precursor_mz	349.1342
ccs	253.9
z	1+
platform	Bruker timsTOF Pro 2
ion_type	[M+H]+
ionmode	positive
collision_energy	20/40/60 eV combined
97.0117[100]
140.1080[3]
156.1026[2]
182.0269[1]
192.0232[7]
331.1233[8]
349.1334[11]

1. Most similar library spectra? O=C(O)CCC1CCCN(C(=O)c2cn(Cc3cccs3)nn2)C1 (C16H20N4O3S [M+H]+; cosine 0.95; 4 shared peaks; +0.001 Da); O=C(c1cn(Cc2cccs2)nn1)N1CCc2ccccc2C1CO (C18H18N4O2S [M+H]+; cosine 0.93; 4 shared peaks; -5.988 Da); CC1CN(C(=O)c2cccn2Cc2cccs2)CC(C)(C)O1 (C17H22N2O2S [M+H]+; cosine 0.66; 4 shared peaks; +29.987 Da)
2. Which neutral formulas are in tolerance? C14H25N2O4PS (-1.0 ppm), C16H26ClO4P (+3.4 ppm), C16H20N4O3S (+3.8 ppm), C10H21N8O2PS (+6.7 ppm); 85 CHNOPSFCl formulas within 10 ppm
3. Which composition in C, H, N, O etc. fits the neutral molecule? C16H20N4O3S
4. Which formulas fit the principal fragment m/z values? 331.1233 C16H19N4O2S+; 192.0232 C8H6N3OS+; 97.0117 C5H5S+
5. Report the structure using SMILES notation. O=C(O)CCC1CCCCN1C(=O)c1cn(Cc2cccs2)nn1
